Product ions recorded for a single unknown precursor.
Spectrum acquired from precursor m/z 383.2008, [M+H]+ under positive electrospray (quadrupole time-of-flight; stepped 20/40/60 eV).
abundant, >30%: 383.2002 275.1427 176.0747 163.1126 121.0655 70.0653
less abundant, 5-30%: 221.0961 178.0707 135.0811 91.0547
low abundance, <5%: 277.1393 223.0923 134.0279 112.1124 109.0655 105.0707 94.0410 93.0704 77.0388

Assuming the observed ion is [M+H]+, M is 383.2008 - 1.0073 = 382.1935 Da.
Formula: C19H30N2O4S, +2.3 ppm, RDBE 6 (one of 68 candidates at 10 ppm).
Reading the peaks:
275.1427 C12H23N2O3S+, loss of C7H8O
176.0747 C7H14NO2S+, loss of C12H17NO2
163.1126 C11H15O+, loss of C8H16N2O3S
135.0811 C9H11O+, loss of C10H20N2O3S
121.0655 C8H9O+, loss of C11H22N2O3S
91.0547 C7H7+, loss of C12H24N2O4S
70.0653 C4H8N+, loss of C15H23NO4S; pyrrolinium (proline/pyrrolidine immonium)
Fragment-to-structure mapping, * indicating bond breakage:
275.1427 *C(C)(C)CNC(=O)C1CCCN1S(=O)(=O)CCC
176.0747 *C1CCCN1S(=O)(=O)CCC
163.1126 *CC(C)(C)c1ccc(OC)cc1
Identity: N-[2-(4-methoxyphenyl)-2-methylpropyl]-1-(propane-1-sulfonyl)pyrrolidine-2-carboxamide, C19H30N2O4S, structure CCCS(=O)(=O)N1CCCC1C(=O)NCC(C)(C)c1ccc(OC)cc1.
